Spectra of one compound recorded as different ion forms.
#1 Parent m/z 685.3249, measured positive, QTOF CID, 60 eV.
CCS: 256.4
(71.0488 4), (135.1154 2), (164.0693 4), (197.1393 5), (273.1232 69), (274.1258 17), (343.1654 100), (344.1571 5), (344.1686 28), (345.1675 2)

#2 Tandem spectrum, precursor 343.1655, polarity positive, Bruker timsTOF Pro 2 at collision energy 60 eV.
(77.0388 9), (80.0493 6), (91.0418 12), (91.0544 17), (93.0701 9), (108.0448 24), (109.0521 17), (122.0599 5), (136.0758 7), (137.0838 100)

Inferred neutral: 342.1588 from 685.3249 as [2M+H]+, 342.1582 from 343.1655 as [M+H]+
Formula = C19H22N2O4
Fragments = from the [M+H]+ precursor, 137.0838 C8H11NO+, 109.0521 C6H7NO+, 108.0448 C6H6NO+, 91.0544 C7H7+, 91.0418 C6H5N+
Smiles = CCCc1cc(C(=O)Nc2ccc(OC3CCOC3)cc2)cc(=O)[nH]1
